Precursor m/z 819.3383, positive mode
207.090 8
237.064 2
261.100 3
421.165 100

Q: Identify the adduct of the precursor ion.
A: [2M+Na]+
Q: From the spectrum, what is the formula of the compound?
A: C24H22N4O2
Q: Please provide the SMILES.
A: Cc1cccc2c(=O)n(CCC(=O)N(Cc3ccccc3)c3ccccn3)cnc12
Q: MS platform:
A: Bruker timsTOF Pro 2
Q: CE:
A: stepped 20/40/60 eV
Q: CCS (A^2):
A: 278.3
